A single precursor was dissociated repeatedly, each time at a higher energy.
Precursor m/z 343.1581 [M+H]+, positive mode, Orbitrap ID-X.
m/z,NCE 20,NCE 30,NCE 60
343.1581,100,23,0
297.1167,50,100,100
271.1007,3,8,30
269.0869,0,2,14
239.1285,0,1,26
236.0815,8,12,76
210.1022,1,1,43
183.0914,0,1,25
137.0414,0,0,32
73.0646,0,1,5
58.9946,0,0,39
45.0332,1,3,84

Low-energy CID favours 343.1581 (C18H23N4OS+), whereas high-energy CID favours 297.1167 (C16H17N4S+).
Q: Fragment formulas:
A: 297.1167 C16H17N4S+, 271.1007 C14H15N4S+, 239.1285 C14H15N4+, 58.9946 C2H3S+, 45.0332 C2H5O+
Q: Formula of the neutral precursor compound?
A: C18H22N4OS
Q: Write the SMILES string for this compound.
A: Cc1nnc(SCCOCC)c2c1cnn2-c1ccc(C)c(C)c1
